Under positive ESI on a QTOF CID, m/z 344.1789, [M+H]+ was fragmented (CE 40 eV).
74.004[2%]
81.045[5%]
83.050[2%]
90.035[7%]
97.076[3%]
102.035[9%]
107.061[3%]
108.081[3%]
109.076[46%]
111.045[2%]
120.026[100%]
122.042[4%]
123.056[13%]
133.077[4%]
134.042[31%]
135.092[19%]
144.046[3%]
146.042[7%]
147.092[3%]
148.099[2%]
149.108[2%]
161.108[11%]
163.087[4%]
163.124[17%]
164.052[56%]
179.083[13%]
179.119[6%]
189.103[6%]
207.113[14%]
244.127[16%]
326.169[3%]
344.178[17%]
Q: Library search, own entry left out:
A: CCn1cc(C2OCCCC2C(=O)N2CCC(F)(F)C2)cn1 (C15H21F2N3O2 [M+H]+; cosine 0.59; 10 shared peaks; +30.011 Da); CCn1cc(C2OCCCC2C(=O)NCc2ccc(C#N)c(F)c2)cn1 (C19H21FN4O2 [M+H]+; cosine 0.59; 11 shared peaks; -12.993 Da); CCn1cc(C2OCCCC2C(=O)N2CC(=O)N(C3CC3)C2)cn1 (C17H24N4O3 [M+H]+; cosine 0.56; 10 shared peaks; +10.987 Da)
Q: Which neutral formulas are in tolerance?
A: C16H23F2N3O3 (+2.6 ppm), C14H20F3N7 (-4.7 ppm), C21H23F2NO (-9.2 ppm); 42 CHNOPSFCl formulas within 10 ppm
Q: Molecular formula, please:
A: C16H23F2N3O3
Q: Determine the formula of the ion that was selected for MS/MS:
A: C16H24F2N3O3+
Q: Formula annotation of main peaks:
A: 244.127 C11H16F2N3O+; 207.113 C11H15N2O2+; 164.052 C6H8F2NO2+; 161.108 C10H13N2+; 134.042 C5H6F2NO+; 123.056 C6H7N2O+; 120.026 C4H4F2NO+; 109.076 C6H9N2+
Q: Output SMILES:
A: C1(C(=O)N2CCOCC(F)(F)C2)CCCOC1c1cnn(CC)c1
Q: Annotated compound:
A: rac-4-[(2R,3R)-2-(1-ethyl-1H-pyrazol-4-yl)oxane-3-carbonyl]-6,6-difluoro-1,4-oxazepane
